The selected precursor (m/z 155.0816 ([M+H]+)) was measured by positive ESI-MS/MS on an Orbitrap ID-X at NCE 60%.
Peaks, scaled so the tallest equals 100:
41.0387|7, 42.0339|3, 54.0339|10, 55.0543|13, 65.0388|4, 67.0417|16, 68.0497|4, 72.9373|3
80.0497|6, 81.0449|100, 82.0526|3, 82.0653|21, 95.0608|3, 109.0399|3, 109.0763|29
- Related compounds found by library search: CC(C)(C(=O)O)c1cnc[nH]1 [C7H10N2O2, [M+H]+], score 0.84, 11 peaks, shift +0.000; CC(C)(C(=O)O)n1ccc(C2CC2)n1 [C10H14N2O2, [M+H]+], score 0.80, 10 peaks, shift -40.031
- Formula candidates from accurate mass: C7H10N2O2 (+0.6 ppm)
- Elemental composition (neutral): C7H10N2O2
- Which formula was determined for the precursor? C7H11N2O2+
- Product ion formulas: 109.0763 C6H9N2+; 81.0449 C4H5N2+; 80.0497 C5H6N+; 55.0543 C4H7+; 41.0387 C3H5+
- What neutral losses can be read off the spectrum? CH2O2 (formic acid (or H2O + CO)) to 109.0763
- So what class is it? Organoheterocyclic compounds > Azoles
- Connectivity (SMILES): CC(Cc1cnc[nH]1)C(=O)O
